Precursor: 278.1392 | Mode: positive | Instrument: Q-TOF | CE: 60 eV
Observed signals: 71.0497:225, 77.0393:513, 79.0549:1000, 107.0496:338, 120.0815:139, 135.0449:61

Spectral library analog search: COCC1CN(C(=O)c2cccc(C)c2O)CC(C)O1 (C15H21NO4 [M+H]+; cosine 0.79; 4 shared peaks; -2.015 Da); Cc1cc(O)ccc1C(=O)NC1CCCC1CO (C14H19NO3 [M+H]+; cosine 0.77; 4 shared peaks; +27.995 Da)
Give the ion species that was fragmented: [M+H]+
Anyone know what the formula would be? C15H19NO4
How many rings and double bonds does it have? 7
Q: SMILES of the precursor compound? O=C(O)C(c1ccccc1)N(C)C(=O)CC1CCCO1
